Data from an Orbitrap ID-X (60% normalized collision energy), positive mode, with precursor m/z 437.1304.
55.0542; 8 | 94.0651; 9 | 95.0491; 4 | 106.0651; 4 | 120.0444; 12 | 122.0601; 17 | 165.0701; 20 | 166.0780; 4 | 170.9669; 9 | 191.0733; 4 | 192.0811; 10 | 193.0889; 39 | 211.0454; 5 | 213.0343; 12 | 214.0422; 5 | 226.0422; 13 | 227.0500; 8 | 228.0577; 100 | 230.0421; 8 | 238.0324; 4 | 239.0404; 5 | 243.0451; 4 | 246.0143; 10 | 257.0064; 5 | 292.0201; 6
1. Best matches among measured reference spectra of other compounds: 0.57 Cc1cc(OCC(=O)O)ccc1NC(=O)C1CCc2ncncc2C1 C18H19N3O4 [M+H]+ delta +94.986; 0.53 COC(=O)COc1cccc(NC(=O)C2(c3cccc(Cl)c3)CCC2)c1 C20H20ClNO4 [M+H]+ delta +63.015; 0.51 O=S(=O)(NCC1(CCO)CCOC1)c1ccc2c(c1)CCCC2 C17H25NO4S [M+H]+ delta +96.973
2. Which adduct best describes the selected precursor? [M+H]+
3. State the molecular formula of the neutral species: C21H25ClN2O4S
4. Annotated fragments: 228.0577 C14H11ClN+, 226.0422 C14H9ClN+, 165.0701 C13H9+
5. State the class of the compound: Fatty acids and conjugates
6. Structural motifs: carboxylic acid, secondary amine, aniline nitrogen, sulfonamide, benzene ring, aryl chloride
7. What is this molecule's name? Tianeptine
8. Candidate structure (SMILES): CN1c2ccccc2C(NCCCCCCC(=O)O)c2ccc(Cl)cc2S1(=O)=O
